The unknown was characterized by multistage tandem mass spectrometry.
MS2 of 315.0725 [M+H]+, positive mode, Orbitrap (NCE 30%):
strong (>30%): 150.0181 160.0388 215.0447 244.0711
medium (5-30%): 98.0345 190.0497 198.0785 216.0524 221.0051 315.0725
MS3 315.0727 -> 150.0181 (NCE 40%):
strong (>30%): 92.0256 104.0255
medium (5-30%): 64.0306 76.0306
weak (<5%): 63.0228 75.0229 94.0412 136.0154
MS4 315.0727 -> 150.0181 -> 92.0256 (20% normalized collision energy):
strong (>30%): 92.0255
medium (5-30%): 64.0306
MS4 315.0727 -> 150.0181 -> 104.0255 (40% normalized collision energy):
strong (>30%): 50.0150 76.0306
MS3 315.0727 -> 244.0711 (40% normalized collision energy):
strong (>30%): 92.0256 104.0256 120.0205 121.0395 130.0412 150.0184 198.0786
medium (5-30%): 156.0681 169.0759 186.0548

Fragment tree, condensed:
C14H11N4O5+ -(C2HNO2)-> C12H10N3O3+
Question: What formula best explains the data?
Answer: C14H10N4O5
Question: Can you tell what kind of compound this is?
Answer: Organoheterocyclic compounds > Azolidines > Imidazolidines
Question: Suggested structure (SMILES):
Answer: O=C1CN(N=Cc2ccc(-c3ccc([N+](=O)[O-])cc3)o2)C(=O)N1
Question: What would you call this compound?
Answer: dantrolene
